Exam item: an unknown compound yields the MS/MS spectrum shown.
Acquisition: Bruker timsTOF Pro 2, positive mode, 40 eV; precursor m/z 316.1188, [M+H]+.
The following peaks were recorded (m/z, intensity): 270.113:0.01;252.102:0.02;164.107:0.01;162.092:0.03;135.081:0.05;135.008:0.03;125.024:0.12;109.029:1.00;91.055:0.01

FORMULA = C17H17NO5
SMILES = c1(C(=O)N2CCc3ccc(OC)cc3C2)ccoc1CC(=O)O
